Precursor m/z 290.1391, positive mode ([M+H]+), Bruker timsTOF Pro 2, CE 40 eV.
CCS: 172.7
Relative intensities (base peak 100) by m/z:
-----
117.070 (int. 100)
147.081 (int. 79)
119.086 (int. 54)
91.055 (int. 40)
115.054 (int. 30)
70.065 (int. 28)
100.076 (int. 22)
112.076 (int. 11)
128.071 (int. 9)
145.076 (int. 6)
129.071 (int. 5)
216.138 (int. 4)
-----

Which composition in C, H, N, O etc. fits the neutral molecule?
C16H19NO4
What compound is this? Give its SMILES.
O=C(O)C1CCCN1C(=O)COc1ccc2c(c1)CCC2
